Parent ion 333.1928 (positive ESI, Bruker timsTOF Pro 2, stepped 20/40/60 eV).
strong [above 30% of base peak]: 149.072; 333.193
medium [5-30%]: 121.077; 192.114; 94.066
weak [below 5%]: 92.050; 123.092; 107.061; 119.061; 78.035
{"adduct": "[M+H]+", "formula": "C17H24N4O3", "fragments": "192.114 C10H14N3O+; 149.072 C8H9N2O+; 121.077 C7H9N2+", "smiles": "CN(C)c1ccncc1C(=O)NC1CCN(C2CCOCC2)C1=O"}
